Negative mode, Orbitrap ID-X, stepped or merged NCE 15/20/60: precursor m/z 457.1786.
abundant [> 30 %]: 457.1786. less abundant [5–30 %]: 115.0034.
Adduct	[M+Cl]-
Neutral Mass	422.2105
Formula	C23H31FO6
Fragments	115.0034 C4H3O4-
Class	Steroids and steroid derivatives / Pregnane steroids
Smiles	CC(=O)OCC(=O)C1(O)CCC2C3CCC4=CC(=O)CCC4(C)C3(F)C(O)CC21C
Name	Fludrocortisone acetate
